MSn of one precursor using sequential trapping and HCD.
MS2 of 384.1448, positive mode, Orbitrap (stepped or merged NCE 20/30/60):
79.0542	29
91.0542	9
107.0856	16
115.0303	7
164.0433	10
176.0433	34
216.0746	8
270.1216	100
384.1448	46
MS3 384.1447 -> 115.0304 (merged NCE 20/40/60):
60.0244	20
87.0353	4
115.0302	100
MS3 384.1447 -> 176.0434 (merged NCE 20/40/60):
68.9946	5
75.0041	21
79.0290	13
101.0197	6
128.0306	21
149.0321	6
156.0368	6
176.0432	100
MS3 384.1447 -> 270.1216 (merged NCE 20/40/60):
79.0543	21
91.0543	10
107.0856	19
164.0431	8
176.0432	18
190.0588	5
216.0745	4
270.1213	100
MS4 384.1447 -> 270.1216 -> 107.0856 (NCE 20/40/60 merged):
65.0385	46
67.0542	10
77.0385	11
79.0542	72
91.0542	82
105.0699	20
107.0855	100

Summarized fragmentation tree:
C17H18F4N5O+ -(C13H14F3N3)-> C4H4FN2O+
C17H18F4N5O+ -(C11H13FN2O)-> C6H5F3N3+
C17H18F4N5O+ -(C4H3FN2O)-> C13H15F3N3+ -(C5H4F3N3)-> C8H11+
- which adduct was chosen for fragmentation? [M+H]+
- Give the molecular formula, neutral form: C17H17F4N5O
- Annotated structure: Fc1cnc(OCC23CCCC2CN(c2ccc(C(F)(F)F)nn2)C3)nc1
